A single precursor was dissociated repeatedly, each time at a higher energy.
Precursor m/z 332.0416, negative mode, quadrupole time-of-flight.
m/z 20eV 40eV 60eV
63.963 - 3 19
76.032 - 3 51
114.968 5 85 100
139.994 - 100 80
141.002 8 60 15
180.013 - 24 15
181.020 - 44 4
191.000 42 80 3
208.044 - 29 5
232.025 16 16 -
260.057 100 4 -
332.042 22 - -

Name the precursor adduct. [M-H]-. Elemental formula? C13H13F2NO5S. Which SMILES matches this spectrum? O=C(O)C1CCCN1C(=O)c1ccc(S(=O)(=O)C(F)F)cc1.
